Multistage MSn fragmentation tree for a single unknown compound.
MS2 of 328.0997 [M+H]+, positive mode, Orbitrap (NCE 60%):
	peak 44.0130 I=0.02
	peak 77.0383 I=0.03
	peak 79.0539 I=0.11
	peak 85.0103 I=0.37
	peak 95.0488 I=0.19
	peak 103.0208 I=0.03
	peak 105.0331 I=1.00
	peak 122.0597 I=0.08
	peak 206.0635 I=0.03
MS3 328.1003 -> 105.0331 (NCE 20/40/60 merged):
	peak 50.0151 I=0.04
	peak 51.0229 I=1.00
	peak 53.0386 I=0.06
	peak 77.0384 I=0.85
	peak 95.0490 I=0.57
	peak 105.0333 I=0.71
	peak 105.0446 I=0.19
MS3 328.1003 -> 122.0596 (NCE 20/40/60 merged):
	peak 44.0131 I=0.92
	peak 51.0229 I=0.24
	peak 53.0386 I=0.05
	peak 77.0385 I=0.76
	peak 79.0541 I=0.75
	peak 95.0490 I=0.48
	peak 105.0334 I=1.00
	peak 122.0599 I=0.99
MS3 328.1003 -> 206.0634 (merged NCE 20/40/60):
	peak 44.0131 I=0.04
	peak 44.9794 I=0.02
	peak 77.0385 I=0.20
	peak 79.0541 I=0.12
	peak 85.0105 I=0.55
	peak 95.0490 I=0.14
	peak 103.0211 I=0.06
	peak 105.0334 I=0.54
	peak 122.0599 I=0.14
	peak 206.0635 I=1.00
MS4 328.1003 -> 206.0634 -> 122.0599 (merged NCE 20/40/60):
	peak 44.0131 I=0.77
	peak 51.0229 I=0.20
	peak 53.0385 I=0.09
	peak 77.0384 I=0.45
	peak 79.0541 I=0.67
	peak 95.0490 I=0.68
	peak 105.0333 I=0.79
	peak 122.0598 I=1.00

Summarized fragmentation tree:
C18H18NO3S+ -(C11H13NO2S)-> C7H5O+
C18H18NO3S+ -(C11H10O2S)-> C7H8NO+
C18H18NO3S+ -(C7H6O2)-> C11H12NOS+ -(C4H4S)-> C7H8NO+
Formula: C18H17NO3S
Class: Benzene and substituted derivatives
Smiles: O=C(NC1CSCC1OC(=O)c1ccccc1)c1ccccc1
